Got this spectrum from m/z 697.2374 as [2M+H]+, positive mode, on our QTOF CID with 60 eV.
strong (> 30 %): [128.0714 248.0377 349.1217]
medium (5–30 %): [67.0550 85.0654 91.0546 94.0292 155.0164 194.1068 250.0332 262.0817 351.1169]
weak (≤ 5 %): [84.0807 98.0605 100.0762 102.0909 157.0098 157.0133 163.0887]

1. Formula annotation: C17H20N2O4S
2. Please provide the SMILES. N1(C(=O)c2ccn(S(=O)(=O)c3ccc(C)cc3)c2)CCC(CO)C1
